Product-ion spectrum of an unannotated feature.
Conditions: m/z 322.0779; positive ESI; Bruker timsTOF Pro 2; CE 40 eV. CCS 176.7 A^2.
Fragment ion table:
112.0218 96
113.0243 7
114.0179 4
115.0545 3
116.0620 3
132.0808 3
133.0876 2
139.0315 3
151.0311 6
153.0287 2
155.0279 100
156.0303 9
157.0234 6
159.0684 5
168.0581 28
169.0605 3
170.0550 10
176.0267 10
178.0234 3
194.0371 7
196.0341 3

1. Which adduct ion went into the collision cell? [M+H]+
2. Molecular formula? C15H16ClN3OS
3. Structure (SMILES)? c1cc2c(cc1Cl)CCN(C(=O)NCCc1nccs1)C2
